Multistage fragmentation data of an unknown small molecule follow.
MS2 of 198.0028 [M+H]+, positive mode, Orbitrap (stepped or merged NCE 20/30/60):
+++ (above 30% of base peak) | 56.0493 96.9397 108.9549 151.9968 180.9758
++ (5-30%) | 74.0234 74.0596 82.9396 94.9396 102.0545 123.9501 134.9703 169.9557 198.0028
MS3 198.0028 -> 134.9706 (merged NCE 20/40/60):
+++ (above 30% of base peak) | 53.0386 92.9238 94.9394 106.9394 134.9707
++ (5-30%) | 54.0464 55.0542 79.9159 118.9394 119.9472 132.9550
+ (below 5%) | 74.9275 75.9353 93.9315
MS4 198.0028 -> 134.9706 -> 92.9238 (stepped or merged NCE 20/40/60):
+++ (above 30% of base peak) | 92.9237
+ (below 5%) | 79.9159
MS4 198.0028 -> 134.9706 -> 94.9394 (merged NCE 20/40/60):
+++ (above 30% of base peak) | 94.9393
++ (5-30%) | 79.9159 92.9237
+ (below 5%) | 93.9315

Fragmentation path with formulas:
C5H12NO2Se+ -(CH5NO2)-> C4H7Se+ -(C3H6)-> CHSe+
C5H12NO2Se+ -(CH5NO2)-> C4H7Se+ -(C3H4)-> CH3Se+
- What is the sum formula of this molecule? C5H11NO2Se
- Compound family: Amino acids, peptides, and analogues
- What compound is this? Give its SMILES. C[Se]CCC(N)C(=O)O
- What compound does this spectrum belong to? L-selenomethionine
- Anyone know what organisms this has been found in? Homo sapiens, Allium sativum
